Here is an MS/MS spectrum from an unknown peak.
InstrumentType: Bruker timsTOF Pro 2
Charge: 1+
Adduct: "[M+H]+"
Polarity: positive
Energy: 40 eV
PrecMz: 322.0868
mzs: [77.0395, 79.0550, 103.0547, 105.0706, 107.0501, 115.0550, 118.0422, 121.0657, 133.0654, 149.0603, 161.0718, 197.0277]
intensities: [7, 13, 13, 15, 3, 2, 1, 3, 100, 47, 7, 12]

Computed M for [M+H]+: 322.0868 - 1.0073 = 321.0795
73 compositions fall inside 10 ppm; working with C14H15N3O4S (+3.7 ppm; RDBE 9).
Subformula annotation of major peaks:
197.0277 C9H9O3S+, loss of C5H7N3O
133.0654 C9H9O+, loss of C5H7N3O3S
105.0706 C8H9+, loss of C6H7N3O4S
103.0547 C8H7+, loss of C6H9N3O4S
79.0550 C6H7+, loss of C8H9N3O4S
77.0395 C6H5+, loss of C8H11N3O4S; phenyl
Which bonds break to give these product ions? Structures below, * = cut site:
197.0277 *S(=O)(=O)c1ccc2c(c1)CC(C)O2
133.0654 *c1ccc2c(c1)CC(C)O2
Answer: N-(5-cyclopropyl-1,3,4-oxadiazol-2-yl)-2-methyl-2,3-dihydro-1-benzofuran-5-sulfonamide; C14H15N3O4S; CC1Cc2cc(S(=O)(=O)Nc3nnc(C4CC4)o3)ccc2O1
